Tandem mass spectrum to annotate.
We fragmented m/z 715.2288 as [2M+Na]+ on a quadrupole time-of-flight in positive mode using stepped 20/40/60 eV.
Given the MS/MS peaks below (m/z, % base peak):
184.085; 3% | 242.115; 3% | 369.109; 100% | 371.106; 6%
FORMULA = C17H19ClN4O2
NAME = 2-(2-chlorophenoxy)-N-{[1-(pyridazin-3-yl)pyrrolidin-2-yl]methyl}acetamide
SMILES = O=C(COc1ccccc1Cl)NCC1CCCN1c1cccnn1
